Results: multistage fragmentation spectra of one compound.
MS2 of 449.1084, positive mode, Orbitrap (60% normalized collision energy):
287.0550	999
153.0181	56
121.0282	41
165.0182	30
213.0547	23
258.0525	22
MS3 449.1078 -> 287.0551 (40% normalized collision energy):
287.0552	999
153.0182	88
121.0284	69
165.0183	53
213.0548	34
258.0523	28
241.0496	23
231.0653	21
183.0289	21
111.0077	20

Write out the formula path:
C21H21O11+ -(C6H10O5)-> C15H11O6+
Name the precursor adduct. [M+H]+
Elemental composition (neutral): C21H20O11
Which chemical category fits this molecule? Flavonoids / Flavonoid glycosides
Structure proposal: O=c1c(O)c(-c2ccc(O)cc2)oc2cc(OC3OC(CO)C(O)C(O)C3O)cc(O)c12
Occurs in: Sedum sarmentosum, Maclura pomifera, Maclura cochinchinensis, Wisteria floribunda and others
